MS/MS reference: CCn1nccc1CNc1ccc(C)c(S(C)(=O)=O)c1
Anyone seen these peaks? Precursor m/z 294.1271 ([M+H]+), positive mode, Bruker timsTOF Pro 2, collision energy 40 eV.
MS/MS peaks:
strong (30-100%): 81.045 [C4H5N2+], 97.077 [C5H9N2+], 109.077 [C6H9N2+], 198.059 [C9H12NO2S+]. medium (5-30%): 69.045 [C3H5N2+], 95.061 [C5H7N2+], 119.074 [C8H9N+]. weak (0-5%): 91.055 [C7H7+], 118.066 [C8H8N+], 184.045 [C8H10NO2S+].
Ion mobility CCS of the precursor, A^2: 164.3
